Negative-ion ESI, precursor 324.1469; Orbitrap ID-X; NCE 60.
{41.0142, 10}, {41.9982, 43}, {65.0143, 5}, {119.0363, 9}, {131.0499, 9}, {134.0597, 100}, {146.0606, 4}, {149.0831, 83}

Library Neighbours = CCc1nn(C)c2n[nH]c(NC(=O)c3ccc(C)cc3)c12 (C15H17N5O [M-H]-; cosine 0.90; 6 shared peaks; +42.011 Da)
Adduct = [M-H]-
Candidate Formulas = C17H19N5O2 (+0.9 ppm), C13H24FNO7 (+1.5 ppm), C14H20FN5O3 (-2.6 ppm), C14H23ClF3N3 (+2.8 ppm), C16H24ClN3O2 (-4.7 ppm); 15 CHNOPSFCl formulas within 5 ppm
Formula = C17H19N5O2
Fragments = 149.0831 C7H9N4-; 134.0597 C6H6N4-; 41.9982 CNO-
Smiles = Cn1nc(CC)c2c(NC(=O)C3CCc4cccc(O)c43)[nH]nc21
